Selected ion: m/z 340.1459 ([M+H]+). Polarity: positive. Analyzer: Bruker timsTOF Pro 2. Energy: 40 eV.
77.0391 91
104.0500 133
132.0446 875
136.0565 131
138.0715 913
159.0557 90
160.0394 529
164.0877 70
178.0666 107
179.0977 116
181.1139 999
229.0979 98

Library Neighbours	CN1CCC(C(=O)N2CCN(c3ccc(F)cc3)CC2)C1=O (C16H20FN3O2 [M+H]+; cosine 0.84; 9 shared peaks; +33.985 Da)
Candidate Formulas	C19H18FN3O2 (+0.9 ppm), C10H21N5O8 (-1.1 ppm), C11H17N9O4 (-5.1 ppm), C14H24F2NO4P (-7.3 ppm); 48 CHNOPSFCl formulas within 10 ppm
Formula	C19H18FN3O2
Diagnostic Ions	77.0391 = phenyl
Groups	amide; aniline nitrogen; benzene ring; piperazine; aryl fluoride
Smiles	O=C(Cc1noc2ccccc12)N1CCN(c2ccc(F)cc2)CC1
